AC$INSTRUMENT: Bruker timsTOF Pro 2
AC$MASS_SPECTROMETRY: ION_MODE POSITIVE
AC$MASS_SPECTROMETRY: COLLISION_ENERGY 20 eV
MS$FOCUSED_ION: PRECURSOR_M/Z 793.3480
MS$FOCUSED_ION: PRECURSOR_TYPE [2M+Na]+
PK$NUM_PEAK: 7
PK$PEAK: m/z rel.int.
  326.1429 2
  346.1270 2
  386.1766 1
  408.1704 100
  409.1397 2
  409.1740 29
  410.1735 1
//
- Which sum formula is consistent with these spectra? C21H24FN3O3
- Proposed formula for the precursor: C42H48F2N6NaO6+
